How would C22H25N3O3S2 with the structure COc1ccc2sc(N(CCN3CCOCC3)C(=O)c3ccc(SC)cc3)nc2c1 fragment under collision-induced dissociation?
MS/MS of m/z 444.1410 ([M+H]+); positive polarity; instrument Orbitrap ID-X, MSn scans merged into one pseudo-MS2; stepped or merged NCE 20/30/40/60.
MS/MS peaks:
≤ 5 %: m/z 141.0367, 42.0338
5–30 %: m/z 79.0541, 114.0912, 444.1408, 357.0725, 123.0261, 77.0384, 108.0027, 95.0490
> 30 %: m/z 151.0211, 44.9793
